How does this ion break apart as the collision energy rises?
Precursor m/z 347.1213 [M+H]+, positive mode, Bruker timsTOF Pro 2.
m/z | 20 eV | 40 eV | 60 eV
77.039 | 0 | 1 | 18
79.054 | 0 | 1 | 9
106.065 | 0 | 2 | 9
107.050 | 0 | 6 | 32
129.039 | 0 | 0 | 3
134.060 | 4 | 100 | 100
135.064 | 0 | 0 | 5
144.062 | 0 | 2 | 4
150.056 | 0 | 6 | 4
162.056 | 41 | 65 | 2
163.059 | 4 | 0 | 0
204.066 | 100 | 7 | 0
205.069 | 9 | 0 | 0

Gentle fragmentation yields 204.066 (C11H10NO3+) as the main ion, while stronger fragmentation makes 134.060 (C8H8NO+) the main ion.
Q: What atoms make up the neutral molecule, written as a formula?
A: C18H16F2N2O3
Q: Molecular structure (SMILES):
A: c1cccc2c1OCC(=O)N2CCC(=O)N(C)c1cc(F)ccc1F
